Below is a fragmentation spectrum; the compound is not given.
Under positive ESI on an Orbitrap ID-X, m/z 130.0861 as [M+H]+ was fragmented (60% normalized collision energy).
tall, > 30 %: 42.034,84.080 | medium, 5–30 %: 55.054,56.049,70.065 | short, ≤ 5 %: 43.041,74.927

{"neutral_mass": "129.0790", "precursor_ion": "C6H12NO2+", "fragments": "84.080 C5H10N+; 70.065 C4H8N+; 56.049 C3H6N+; 55.054 C4H7+; 42.034 C2H4N+", "neutral_losses": "CH2O2 (formic acid (or H2O + CO)) to 84.080, C2H4O2 (acetic acid) to 70.065, C3H6O2 (C3H6O2 (methyl acetate or propionic acid)) to 56.049, C2H5NO2 (glycine) to 55.054", "diagnostic_ions": "70.065 = pyrrolinium (proline/pyrrolidine immonium)", "formula": "C6H11NO2", "rdbe": "2", "groups": "carboxylic acid, tertiary amine, pyrrolidine", "smiles": "O=C(O)CN1CCCC1", "name": "2-(Pyrrolidin-1-yl)acetic acid"}
